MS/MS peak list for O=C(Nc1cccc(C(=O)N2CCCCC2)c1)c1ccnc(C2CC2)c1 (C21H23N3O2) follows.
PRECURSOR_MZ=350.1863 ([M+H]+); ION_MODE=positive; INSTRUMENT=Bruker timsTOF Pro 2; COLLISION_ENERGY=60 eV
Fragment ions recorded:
M/Z: 91.0548 117.0580 118.0657 119.0734 146.0241 146.0607 221.0718 237.1029
int: 53 27 100 78 18 85 25 21
ion: - [C8H7N+] [C8H8N+] [C8H9N+] [C8H4NO2+] [C9H8NO+] [C14H9N2O+] [C15H13N2O+]
CCS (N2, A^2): 185.0
